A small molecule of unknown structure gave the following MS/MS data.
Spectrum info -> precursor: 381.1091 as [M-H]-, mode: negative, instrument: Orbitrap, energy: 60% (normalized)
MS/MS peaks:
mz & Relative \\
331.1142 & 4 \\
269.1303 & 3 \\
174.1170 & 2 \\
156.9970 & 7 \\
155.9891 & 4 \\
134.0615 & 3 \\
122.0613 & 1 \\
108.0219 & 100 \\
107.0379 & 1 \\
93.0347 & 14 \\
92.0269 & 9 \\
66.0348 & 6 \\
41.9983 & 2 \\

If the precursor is [M-H]-, then M = 381.1091 + 1.0073 = 382.1164 Da.
Mass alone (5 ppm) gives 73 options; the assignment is C18H20F2N2O3S, error +0.3 ppm, RDBE 9.
What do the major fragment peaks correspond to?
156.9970 C6H5O3S-, loss of C12H14F2N2
155.9891 C6H4O3S-, loss of C12H15F2N2
93.0347 C6H5O-, loss of C12H14F2N2O2S
92.0269 C6H4O-, loss of C12H15F2N2O2S
Output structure CCCN1Cc2cccc(NS(=O)(=O)c3ccccc3OC(F)F)c2C1, formula C18H20F2N2O3S.
